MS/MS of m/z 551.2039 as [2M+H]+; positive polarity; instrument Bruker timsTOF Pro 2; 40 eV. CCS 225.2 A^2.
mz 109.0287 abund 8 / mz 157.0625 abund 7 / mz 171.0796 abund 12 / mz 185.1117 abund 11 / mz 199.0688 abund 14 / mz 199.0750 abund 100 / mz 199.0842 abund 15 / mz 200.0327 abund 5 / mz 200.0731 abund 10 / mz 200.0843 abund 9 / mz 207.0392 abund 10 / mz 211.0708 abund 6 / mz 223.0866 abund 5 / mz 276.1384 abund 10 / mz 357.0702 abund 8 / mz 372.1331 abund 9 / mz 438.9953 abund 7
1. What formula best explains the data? C15H17NO2S
2. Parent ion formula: C30H35N2O4S2+
3. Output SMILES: CSCc1cccc(CNC(=O)c2ccoc2C)c1
4. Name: 2-methyl-N-({3-[(methylsulfanyl)methyl]phenyl}methyl)furan-3-carboxamide
